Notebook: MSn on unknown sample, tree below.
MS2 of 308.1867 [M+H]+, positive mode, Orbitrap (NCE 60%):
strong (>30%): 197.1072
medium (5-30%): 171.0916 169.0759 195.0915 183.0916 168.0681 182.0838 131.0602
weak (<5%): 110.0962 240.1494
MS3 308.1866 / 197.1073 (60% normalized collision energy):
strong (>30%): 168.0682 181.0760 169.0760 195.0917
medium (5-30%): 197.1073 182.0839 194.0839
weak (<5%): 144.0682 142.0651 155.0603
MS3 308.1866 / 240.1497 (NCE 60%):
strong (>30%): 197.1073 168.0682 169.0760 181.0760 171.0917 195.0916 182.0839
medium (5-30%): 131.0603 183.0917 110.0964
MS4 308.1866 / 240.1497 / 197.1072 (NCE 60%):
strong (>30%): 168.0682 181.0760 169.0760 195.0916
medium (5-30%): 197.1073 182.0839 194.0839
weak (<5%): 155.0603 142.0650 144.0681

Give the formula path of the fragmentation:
C18H22N5+, minus C5H9N3 gives C13H13N2+
C18H22N5+, minus C3H4N2 gives C15H18N3+, minus C2H5N gives C13H13N2+
1. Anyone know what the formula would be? C18H21N5
2. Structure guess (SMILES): c1cnc2nc(C3CCN(CCn4cccn4)CC3)ccc2c1
